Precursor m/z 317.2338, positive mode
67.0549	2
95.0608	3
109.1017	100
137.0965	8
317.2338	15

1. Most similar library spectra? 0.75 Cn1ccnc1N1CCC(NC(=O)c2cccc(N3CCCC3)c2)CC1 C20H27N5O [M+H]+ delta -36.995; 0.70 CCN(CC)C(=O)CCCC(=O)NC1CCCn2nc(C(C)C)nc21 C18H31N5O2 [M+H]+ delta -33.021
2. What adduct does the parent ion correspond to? [M+H]+
3. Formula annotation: C18H28N4O
4. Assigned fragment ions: 137.0965 C9H13O+; 109.1017 C8H13+
5. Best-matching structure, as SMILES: Cn1nccc1CN1CCN(C(=O)C2(C)CC3CCC2C3)CC1
6. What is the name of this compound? 1-[(1-methyl-1H-pyrazol-5-yl)methyl]-4-{2-methylbicyclo[2.2.1]heptane-2-carbonyl}piperazine
7. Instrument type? Bruker timsTOF Pro 2
8. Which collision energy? 20 eV
9. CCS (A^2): 184.1
